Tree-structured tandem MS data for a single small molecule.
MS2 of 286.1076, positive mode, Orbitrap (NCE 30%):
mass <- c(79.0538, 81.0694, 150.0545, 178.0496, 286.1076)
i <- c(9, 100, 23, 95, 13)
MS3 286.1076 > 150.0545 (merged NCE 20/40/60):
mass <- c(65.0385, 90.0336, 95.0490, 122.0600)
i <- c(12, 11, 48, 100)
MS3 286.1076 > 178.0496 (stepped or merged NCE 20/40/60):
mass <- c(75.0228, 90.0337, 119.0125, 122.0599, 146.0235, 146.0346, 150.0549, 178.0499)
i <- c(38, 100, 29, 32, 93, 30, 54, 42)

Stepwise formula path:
C16H16NO4+ -(C8H8O2)-> C8H8NO2+
C16H16NO4+ -(C7H8O)-> C9H8NO3+
Adduct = [M+H-H2O]+
Formula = C16H17NO5
Smiles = COC(=O)c1ccc(NC(=O)C2CC=CCC2C(=O)O)cc1
